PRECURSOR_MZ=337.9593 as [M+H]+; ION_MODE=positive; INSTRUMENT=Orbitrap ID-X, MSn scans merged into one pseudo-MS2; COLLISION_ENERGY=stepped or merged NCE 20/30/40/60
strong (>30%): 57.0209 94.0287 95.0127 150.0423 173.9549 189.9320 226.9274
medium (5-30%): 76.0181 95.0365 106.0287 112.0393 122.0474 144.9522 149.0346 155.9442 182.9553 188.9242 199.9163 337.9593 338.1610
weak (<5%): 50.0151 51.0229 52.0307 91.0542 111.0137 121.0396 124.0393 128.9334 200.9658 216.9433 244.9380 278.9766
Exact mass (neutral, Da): 336.9521. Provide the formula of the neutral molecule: C12H8BrN3O2S. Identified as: 5-bromo-2-({[5-(furan-2-yl)-1,2,4-oxadiazol-3-yl]methyl}sulfanyl)pyridine. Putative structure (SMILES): c1(SCc2noc(-c3ccco3)n2)ccc(Br)cn1.
